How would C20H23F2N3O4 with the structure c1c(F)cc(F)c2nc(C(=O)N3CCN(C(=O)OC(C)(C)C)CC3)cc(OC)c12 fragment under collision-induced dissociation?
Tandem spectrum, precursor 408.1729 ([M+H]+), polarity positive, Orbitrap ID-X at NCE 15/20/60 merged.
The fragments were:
212.0519 999
352.1103 802
308.1207 443
265.0783 260
221.0523 177
70.0651 51
179.0179 49
57.0698 23
290.1100 22
240.0468 21
